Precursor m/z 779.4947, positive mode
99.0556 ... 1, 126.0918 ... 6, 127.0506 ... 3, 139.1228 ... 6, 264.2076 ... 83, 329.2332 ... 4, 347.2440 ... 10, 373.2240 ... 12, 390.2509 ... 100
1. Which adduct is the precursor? [2M+H]+
2. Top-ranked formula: C20H31N5O3
3. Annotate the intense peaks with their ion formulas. 390.2509 C20H32N5O3+; 373.2240 C20H29N4O3+; 264.2076 C15H26N3O+
4. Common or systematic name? (1-{3-[(3-cycloheptyl-1,2,4-oxadiazol-5-yl)methyl]piperidine-1-carbonyl}cyclopropyl)urea
5. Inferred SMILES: O=C(N)NC1(C(=O)N2CCCC(Cc3nc(C4CCCCCC4)no3)C2)CC1
6. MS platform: Bruker timsTOF Pro 2
7. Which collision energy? stepped 20/40/60 eV
8. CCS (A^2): 279.5
